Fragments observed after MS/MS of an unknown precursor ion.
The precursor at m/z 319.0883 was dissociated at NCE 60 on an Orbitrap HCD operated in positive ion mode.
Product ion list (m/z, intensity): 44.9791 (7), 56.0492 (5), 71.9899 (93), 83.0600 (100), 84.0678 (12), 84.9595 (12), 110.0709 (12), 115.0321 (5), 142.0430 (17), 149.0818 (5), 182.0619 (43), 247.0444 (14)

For [M+H]+ the neutral molecule weighs 319.0883 - 1.0073 = 318.0810.
Of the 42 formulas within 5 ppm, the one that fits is C11H18N4O3S2 (-3.2 ppm, RDBE 5).
Can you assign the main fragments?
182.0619 C7H10N4S+, loss of C4H9O3S
142.0430 C5H8N3S+, loss of C6H11NO3S
84.0678 C4H8N2+, loss of C7H11N2O3S2
83.0600 C4H7N2+, loss of C7H12N2O3S2
71.9899 C2H2NS+, loss of C9H17N3O3S
The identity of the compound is COCc1nsc(N2CCN(S(=O)(=O)C3CC3)CC2)n1, formula C11H18N4O3S2.
